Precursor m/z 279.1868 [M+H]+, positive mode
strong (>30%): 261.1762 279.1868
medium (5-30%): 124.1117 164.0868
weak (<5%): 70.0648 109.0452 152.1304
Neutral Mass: 278.1794
Candidate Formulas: C16H23FN2O (+0.3 ppm), C13H24F2N2O2 (-3.8 ppm), C19H22N2 (+4.4 ppm); 4 CHNOPSFCl formulas within 5 ppm
Formula: C16H23FN2O
Fragments: 261.1762 C16H22FN2+, 164.0868 C10H11FN+, 124.1117 C8H14N+
Rdbe: 6
Groups: alcohol; tertiary amine; benzene ring; piperazine; aryl fluoride
Smiles: OC(CN1CCN(Cc2ccccc2F)CC1)C1CC1
Instrument: Orbitrap ID-X
Collision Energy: NCE 20%
